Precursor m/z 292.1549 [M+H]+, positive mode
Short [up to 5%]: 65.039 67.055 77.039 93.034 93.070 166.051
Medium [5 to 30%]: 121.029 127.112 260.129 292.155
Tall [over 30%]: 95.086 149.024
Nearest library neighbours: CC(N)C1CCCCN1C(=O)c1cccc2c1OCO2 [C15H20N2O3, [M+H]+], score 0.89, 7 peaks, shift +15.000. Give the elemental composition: C16H21NO4. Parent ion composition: C16H22NO4+. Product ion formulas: 149.024 C8H5O3+, 121.029 C7H5O2+, 95.086 C7H11+. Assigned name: 3-[(3-methoxy-2,2,4-trimethylcyclobutyl)carbamoyl]benzoic acid. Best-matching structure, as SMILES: COC1C(C)C(NC(=O)c2cccc(C(=O)O)c2)C1(C)C. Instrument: Bruker timsTOF Pro 2. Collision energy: stepped 20/40/60 eV. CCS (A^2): 173.1.
